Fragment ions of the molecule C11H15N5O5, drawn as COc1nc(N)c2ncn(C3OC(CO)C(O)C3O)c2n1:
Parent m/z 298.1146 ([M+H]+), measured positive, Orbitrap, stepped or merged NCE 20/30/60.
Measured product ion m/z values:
(123.0662) 49 (C5H7N4+)
(134.0459) 33 (C5H4N5+)
(135.0299) 30 (C5H3N4O+)
(149.0456) 131 (C6H5N4O+)
(166.0723) 1000 (C6H8N5O+)
(167.0564) 53
(298.1150) 162 (C11H16N5O5+)
